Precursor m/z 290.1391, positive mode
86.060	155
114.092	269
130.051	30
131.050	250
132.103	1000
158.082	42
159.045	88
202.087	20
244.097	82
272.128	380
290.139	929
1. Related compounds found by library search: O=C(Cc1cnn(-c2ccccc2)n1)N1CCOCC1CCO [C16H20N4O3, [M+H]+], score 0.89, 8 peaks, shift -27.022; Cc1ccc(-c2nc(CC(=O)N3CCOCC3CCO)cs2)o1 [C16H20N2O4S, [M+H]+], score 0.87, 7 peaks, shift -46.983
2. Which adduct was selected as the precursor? [M+H]+
3. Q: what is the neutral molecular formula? C16H19NO4
4. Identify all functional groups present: amide; alcohol; benzene ring; morpholine; furan
5. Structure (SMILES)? O=C(Cc1coc2ccccc12)N1CCOCC1CCO
6. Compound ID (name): 2-(1-benzofuran-3-yl)-1-[3-(2-hydroxyethyl)morpholin-4-yl]ethan-1-one
7. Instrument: Bruker timsTOF Pro 2
8. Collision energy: 20 eV
9. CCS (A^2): 164.4
